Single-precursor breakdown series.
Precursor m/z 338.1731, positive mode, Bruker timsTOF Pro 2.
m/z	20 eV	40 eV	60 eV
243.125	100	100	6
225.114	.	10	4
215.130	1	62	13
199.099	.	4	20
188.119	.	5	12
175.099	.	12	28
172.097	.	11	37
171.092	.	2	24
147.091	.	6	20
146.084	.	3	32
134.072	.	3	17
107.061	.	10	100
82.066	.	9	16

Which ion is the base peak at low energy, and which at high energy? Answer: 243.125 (C13H15N4O+) and 107.061 (C6H7N2+), respectively.
adduct: [M+H]+
fragments: 243.125 C13H15N4O+, 225.114 C13H13N4+, 215.130 C12H15N4+, 199.099 C11H11N4+, 175.099 C9H11N4+, 134.072 C7H8N3+, 107.061 C6H7N2+
formula: C17H19N7O
smiles: c1nnccc1NC(=O)c1cn(-c2nc(C)cc(C)n2)nc1C(C)C
